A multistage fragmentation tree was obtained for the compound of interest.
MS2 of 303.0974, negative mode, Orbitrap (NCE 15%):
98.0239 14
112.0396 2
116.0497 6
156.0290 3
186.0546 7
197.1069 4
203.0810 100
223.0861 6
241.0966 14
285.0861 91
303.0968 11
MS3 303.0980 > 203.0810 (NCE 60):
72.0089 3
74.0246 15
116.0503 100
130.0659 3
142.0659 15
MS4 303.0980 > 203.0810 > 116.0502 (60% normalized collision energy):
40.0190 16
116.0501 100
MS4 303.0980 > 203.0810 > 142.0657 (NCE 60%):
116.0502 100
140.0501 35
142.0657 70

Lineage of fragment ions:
C15H15N2O5- -(C4H4O3)-> C11H11N2O2- -(C3H5NO2)-> C8H6N-
C15H15N2O5- -(C4H4O3)-> C11H11N2O2- -(CH3NO2)-> C10H8N-
PRECURSOR_TYPE: [M-H]-. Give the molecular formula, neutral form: C15H16N2O5. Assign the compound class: Carboxylic acids and derivatives / Amino acids, peptides, and analogues. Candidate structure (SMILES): c1cccc2c(CC(NC(=O)CCC(=O)O)C(=O)O)c[nH]c12. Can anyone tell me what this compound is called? N-(3-carboxypropanoyl)tryptophan.
